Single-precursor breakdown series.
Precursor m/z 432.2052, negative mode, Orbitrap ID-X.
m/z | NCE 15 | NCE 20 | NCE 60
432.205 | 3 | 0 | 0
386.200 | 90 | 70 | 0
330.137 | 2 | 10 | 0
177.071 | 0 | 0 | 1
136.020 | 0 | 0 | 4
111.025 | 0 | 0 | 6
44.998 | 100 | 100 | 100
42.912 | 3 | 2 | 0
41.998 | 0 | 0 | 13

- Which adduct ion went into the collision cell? [M+HCOO]-
- Formula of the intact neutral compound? C20H26FN5O2
- Predicted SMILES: CC1(C)CC(NC(=O)N2CCC(Cn3ccnn3)CC2)c2ccc(F)cc2O1
